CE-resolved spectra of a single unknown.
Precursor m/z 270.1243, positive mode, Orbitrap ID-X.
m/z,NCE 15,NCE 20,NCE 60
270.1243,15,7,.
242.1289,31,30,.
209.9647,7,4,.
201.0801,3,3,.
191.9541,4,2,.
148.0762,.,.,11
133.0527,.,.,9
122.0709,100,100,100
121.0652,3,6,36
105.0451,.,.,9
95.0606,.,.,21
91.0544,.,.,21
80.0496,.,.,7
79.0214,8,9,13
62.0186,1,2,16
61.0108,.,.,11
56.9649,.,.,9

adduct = [M+H-H2O]+
fragments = 242.1289 C14H16N3O+; 148.0762 C9H10NO+; 122.0709 C6H8N3+; 121.0652 C8H9O+; 95.0606 C5H7N2+; 91.0544 C7H7+
formula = C15H17N3O3
smiles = COc1cccc(C(O)C(=O)N2CCc3cn[nH]c3C2)c1
